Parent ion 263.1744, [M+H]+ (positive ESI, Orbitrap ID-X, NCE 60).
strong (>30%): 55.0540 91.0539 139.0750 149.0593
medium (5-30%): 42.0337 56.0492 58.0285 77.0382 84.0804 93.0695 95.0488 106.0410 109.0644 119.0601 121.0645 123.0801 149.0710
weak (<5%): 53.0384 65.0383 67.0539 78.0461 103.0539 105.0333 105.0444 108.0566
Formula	C15H22N2O2
Groups	amide, methoxy, secondary amine, benzene ring, piperidine
Smiles	COc1cc(C(=O)N(C)C2CCNCC2)ccc1C
